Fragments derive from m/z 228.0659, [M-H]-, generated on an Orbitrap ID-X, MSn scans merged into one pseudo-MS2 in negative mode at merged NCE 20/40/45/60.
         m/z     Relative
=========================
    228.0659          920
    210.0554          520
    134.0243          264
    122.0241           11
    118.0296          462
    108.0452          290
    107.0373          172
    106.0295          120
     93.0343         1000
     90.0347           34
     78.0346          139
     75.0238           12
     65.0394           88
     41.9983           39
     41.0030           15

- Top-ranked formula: C13H11NO3
- Key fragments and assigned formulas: 210.0554 C13H8NO2-; 134.0243 C7H4NO2-; 118.0296 C7H4NO-; 108.0452 C6H6NO-; 107.0373 C6H5NO-; 106.0295 C6H4NO-; 93.0343 C6H5O-; 78.0346 C5H4N-
- Characteristic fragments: 41.9983 = cyanate
- Which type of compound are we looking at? Anilides
- Write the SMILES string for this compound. O=C(Nc1ccc(O)cc1)c1ccccc1O
- Give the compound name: osalmid
